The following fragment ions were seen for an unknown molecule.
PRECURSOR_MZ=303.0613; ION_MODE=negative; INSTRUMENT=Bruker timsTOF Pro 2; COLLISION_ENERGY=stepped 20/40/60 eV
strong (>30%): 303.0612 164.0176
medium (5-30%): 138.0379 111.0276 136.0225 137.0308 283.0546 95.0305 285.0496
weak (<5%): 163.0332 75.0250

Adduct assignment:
[M-H]-
What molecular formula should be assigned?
C15H13FN2O2S
Which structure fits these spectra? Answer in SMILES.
NC(=O)c1c(NC(=O)c2ccccc2F)sc2c1CCC2
